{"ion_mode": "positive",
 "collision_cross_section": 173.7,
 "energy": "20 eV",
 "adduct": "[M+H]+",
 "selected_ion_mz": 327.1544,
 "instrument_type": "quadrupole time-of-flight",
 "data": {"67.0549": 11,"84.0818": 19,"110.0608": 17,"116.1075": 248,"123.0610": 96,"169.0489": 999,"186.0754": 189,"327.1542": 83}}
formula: C16H23FN2O2S
smiles: COC1CCC(NC(=O)NCc2ccc(F)cc2CSC)C1
